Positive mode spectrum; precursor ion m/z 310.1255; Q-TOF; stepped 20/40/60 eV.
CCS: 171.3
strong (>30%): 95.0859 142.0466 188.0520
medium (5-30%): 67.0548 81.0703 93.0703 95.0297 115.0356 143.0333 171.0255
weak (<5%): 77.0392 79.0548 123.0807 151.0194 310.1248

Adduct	[M+H]+
Neutral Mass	309.1176
Precursor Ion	C16H18F2NO3+
Fragments	188.0520 C8H8F2NO2+, 171.0255 C8H5F2O2+, 142.0466 C7H6F2N+, 115.0356 C6H5F2+, 95.0859 C7H11+, 95.0297 C6H4F+, 81.0703 C6H9+, 67.0548 C5H7+
Formula	C16H17F2NO3
Rdbe	8
Groups	carboxylic acid, amide, benzene ring, aryl fluoride
Smiles	O=C(CC1=CCCCC1)NC(C(=O)O)c1cc(F)ccc1F
